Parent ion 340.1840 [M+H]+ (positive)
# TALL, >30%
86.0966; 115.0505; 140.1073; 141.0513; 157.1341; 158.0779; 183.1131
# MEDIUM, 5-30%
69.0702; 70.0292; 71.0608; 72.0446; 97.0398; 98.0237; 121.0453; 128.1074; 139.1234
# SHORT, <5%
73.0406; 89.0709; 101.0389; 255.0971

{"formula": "C17H23F2N3O2", "smiles": "O=C(CCNC(=O)NCCc1cc(F)cc(F)c1)NC1CCCC1", "instrument": "Bruker timsTOF Pro 2", "collision_energy": "40 eV", "ccs": "180.8"}
